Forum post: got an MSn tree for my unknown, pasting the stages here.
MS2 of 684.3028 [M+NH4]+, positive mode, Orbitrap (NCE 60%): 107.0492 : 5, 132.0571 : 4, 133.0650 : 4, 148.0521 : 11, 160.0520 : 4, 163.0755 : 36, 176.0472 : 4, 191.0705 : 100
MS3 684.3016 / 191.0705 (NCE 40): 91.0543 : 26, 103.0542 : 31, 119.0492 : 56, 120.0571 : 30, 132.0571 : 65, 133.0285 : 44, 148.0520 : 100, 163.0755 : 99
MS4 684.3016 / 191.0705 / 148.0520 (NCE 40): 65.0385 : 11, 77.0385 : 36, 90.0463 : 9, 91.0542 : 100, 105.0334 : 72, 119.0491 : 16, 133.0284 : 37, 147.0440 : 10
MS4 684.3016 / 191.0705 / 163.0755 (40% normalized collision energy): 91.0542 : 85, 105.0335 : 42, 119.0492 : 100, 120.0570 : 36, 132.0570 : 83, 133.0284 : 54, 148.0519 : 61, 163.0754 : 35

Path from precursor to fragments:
C36H46NO12+, minus C25H35NO9 gives C11H11O3+, minus C2H3O gives C9H8O2+
C36H46NO12+, minus C25H35NO9 gives C11H11O3+, minus CO gives C10H11O2+
{"formula": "C36H42O12", "smiles": "COc1ccc(C=CC(=O)OCC2OC(OC(CCc3ccc(O)cc3)CC(=O)CCc3ccc(O)cc3)C(O)C(O)C2O)cc1OC"}
